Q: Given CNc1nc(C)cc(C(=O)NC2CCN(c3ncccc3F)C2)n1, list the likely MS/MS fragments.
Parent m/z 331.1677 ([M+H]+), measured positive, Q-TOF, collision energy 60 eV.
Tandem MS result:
INTENSE (above 30% of base peak) | 95.0611, 96.0252 [C5H3FN+], 125.0516 [C6H6FN2+]
MODERATE (5-30%) | 76.0190, 81.0457, 98.0407 [C5H5FN+], 105.0454, 113.0517 [C5H6FN2+], 122.0722, 123.0361 [C6H4FN2+], 136.0563 [C8H7FN+], 137.0514 [C7H6FN2+], 149.0519 [C8H6FN2+], 150.0592 [C8H7FN2+], 163.0673 [C9H8FN2+], 165.0828 [C9H10FN2+]
